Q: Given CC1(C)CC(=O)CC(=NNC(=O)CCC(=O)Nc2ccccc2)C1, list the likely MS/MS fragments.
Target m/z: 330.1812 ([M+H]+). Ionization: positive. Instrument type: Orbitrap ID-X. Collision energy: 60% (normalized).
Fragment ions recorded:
-----
55.054/16 C4H7+
68.013/29 C3H2NO+
68.049/32 C4H6N+
83.049/100 C5H7O+
128.050/11
135.044/78
155.117/10 C8H15N2O+
176.070/11 C10H10NO2+
-----
